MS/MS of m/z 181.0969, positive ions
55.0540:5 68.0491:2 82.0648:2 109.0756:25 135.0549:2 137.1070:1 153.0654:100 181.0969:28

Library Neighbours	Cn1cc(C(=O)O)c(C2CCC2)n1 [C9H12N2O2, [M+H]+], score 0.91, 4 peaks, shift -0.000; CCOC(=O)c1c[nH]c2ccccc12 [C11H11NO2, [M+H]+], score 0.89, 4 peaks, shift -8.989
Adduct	[M+H]+
Formula	C9H12N2O2
Precursor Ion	C9H13N2O2+
Name	5-Cyclobutyl-1-methyl-1H-pyrazole-4-carboxylic acid
Smiles	Cn1ncc(C(=O)O)c1C1CCC1
Instrument	Orbitrap ID-X
Collision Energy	30% (normalized)
